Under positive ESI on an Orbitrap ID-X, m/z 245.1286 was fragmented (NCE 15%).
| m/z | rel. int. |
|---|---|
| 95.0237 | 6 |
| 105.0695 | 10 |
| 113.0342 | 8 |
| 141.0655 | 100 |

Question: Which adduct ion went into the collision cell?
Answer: [M+H]+
Question: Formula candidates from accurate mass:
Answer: C14H16N2O2 (+0.6 ppm), C11H20ClF3 (+3.1 ppm), C9H19F3N2S (-3.2 ppm), C11H17FN2O3 (-4.1 ppm); 7 CHNOPSFCl formulas within 5 ppm
Question: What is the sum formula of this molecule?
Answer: C14H16N2O2
Question: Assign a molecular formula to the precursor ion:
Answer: C14H17N2O2+
Question: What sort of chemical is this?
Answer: Organoheterocyclic compounds > Azoles > Imidazoles
Question: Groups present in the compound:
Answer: ester; benzene ring; imidazole
Question: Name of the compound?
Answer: Etomidate
Question: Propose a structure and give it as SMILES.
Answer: CCOC(=O)c1cncn1C(C)c1ccccc1
